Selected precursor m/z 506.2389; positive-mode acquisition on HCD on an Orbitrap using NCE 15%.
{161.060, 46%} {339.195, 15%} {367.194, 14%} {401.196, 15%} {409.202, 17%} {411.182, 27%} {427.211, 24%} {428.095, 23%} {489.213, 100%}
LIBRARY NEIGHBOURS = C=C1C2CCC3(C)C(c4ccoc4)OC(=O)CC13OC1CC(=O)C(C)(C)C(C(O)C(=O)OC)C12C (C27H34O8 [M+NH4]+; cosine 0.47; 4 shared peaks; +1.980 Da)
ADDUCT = [M+NH4]+
CANDIDATE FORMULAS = C22H34ClF5N2S (-0.1 ppm), C26H32O9 (+0.9 ppm), C21H32F4O8 (+3.6 ppm), C14H33ClF4N8O2S (-4.3 ppm), C21H31F6N2O2P (+4.8 ppm); 138 CHNOPSFCl formulas within 5 ppm
FORMULA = C26H32O9
FRAGMENTS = 489.213 C26H33O9+, 427.211 C25H31O6+, 411.182 C24H27O6+, 409.202 C25H29O5+, 161.060 C10H9O2+
CLASS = Lipids and lipid-like molecules > Prenol lipids > Triterpenoids
NP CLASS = Terpenoids > Triterpenoids
SMILES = c1cocc1C1OC(=O)C2OC23C1(C)CC(O)C1C2(C)C(O)CC(=O)OC(C)(C)C2CC(=O)C13C
